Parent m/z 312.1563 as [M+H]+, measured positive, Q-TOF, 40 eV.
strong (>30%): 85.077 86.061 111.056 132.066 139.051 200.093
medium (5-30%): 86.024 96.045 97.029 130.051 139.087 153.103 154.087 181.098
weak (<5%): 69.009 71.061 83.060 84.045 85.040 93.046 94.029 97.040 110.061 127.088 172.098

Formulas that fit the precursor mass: C14H21N3O5 (+2.9 ppm), C9H22ClN7O3 (+5.7 ppm), C14H24ClF2NO2 (+8.6 ppm); 27 CHNOPSFCl formulas within 10 ppm
What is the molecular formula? C14H21N3O5
Which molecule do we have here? 4-[4-(3-propyl-1,2,4-oxadiazol-5-yl)butanoyl]morpholine-2-carboxylic acid
What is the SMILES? CCCc1noc(CCCC(=O)N2CCOC(C(=O)O)C2)n1
